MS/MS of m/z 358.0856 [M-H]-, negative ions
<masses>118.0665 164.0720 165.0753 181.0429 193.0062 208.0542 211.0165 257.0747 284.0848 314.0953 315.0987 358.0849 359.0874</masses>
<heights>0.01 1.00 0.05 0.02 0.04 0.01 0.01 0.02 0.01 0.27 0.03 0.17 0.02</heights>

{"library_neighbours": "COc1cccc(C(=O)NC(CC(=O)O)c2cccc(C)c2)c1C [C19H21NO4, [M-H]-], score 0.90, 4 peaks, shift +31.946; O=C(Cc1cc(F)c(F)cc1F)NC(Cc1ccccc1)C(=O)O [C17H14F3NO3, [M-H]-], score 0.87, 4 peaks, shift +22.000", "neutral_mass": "359.0924", "formula": "C19H18ClNO4", "fragments": "314.0953 C18H17ClNO2-; 193.0062 C10H6ClO2-; 164.0720 C9H10NO2-", "smiles": "O=C(O)CN(Cc1ccccc1)C(=O)C1COc2ccc(Cl)cc2C1", "instrument": "Bruker timsTOF Pro 2", "collision_energy": "20 eV", "ccs": "182.9"}
